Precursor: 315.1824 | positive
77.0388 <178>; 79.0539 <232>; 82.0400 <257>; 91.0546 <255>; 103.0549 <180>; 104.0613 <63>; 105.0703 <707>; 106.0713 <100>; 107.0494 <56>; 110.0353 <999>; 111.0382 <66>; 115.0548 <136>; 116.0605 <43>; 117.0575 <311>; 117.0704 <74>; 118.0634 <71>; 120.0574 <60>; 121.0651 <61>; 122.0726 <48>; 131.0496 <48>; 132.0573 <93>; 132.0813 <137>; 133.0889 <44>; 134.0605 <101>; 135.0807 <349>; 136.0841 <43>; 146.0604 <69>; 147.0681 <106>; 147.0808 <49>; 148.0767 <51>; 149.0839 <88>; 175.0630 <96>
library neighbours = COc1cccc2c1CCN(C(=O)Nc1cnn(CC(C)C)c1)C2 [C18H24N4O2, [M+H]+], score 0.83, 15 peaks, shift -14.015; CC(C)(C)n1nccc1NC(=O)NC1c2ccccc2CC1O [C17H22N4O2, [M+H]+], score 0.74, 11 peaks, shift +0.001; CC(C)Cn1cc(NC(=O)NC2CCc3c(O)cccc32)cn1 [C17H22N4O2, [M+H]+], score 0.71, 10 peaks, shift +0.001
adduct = [M+H]+
formula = C17H22N4O2
fragments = 135.0807 C9H11O+; 110.0353 C4H4N3O+; 105.0703 C8H9+
smiles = COc1cccc2c1CCN(C(=O)Nc1ccn(C(C)C)n1)C2
instrument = Bruker timsTOF Pro 2
collision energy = 60 eV
ccs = 181.0
